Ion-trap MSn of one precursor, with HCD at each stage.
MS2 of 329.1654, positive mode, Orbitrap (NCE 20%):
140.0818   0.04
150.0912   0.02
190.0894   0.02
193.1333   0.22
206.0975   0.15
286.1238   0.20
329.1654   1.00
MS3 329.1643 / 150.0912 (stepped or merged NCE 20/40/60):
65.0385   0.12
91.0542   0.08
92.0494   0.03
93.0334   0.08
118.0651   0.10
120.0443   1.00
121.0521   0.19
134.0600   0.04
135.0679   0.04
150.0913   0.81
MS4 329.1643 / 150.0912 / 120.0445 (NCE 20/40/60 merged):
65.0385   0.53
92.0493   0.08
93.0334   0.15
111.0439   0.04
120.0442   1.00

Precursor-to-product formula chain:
C19H22FN2O2+, minus C10H10FNO gives C9H12NO+, minus C2H6 gives C7H6NO+
adduct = [M+H]+
formula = C19H21FN2O2
smiles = COc1ccccc1N1CCN(C(=O)Cc2cccc(F)c2)CC1
